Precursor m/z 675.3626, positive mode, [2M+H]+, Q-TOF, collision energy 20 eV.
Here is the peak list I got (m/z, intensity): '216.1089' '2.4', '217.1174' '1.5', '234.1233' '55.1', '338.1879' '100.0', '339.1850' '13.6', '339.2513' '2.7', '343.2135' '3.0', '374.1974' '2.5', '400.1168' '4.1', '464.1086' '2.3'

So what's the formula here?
C20H23N3O2
In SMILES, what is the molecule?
CC(Nc1ccccc1NC(=O)C1CCCC(=O)N1)c1ccccc1
Best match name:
6-oxo-N-{2-[(1-phenylethyl)amino]phenyl}piperidine-2-carboxamide
